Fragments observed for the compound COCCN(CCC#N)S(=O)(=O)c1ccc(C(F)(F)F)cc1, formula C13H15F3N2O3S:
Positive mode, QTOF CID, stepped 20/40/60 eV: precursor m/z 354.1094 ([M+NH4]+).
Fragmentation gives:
145.026/93 [C7H4F3+]
173.033/14
208.988/18 [C7H4F3O2S+]
296.056/3 [C11H13F3NO3S+]
305.057/100 [C12H12F3N2O2S+]
307.054/8
337.083/12 [C13H16F3N2O3S+]
